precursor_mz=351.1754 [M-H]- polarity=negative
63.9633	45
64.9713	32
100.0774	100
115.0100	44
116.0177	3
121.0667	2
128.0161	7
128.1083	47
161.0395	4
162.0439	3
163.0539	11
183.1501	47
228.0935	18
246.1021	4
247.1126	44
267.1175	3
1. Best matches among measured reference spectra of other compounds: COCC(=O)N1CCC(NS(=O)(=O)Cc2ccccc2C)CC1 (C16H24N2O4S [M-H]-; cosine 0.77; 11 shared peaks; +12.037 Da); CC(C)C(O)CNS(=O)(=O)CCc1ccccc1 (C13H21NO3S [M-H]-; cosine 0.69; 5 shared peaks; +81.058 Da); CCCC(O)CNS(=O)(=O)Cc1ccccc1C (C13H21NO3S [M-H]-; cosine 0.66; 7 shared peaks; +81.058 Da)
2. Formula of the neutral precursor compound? C18H28N2O3S
3. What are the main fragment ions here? 183.1501 C10H19N2O-; 128.1083 C7H14NO-; 100.0774 C5H10NO-
4. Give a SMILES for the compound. Cc1ccccc1CS(=O)(=O)NC1CCN(C(=O)CC(C)C)CC1
5. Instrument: Bruker timsTOF Pro 2
6. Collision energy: 40 eV
7. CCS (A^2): 191.1
